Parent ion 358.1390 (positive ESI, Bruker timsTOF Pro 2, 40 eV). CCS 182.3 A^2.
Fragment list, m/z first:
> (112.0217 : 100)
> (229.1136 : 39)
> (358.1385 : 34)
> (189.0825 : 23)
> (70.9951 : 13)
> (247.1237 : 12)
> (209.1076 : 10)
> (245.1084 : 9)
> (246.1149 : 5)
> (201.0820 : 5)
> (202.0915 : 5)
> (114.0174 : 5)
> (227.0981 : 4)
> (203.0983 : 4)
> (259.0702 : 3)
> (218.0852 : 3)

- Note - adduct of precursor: [M+H]+
- Molecular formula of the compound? C19H20FN3OS
- Molecular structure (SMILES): s1cc(COC2CCN(c3cc(C)nc4ccc(F)cc34)C2)nc1C
